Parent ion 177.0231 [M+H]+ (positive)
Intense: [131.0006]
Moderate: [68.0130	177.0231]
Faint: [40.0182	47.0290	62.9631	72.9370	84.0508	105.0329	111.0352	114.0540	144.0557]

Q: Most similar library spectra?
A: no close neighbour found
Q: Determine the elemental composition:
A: C6H6ClFN2O
Q: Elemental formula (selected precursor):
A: C6H7ClFN2O+
Q: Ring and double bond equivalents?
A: 4
Q: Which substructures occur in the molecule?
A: aryl chloride
Q: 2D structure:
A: FCCOc1cnnc(Cl)c1
Q: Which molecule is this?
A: 3-Chloro-5-(2-fluoroethoxy)pyridazine
Q: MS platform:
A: Orbitrap ID-X, MSn scans merged into one pseudo-MS2
Q: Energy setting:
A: stepped or merged NCE 20/30/40/45/60
